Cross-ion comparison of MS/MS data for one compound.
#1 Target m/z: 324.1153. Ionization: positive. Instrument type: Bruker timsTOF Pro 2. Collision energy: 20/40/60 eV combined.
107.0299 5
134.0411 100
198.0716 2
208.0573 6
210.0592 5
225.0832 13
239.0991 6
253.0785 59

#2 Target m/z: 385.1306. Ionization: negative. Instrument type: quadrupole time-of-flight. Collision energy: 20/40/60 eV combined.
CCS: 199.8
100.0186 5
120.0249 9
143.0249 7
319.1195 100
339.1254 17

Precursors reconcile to 340.1346 from 324.1153 as [M+H-NH3]+, 340.1324 from 385.1306 as [M+HCOO]-.
FORMULA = C18H17FN4O2
FRAGMENTS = from the [M+HCOO]- precursor, 339.1254 C18H16FN4O2-; 319.1195 C18H15N4O2-; 120.0249 C7H3FN-; 100.0186 C7H2N-
SMILES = CN(CC(N)=O)C(=O)c1cccc(NCc2ccc(F)c(C#N)c2)c1
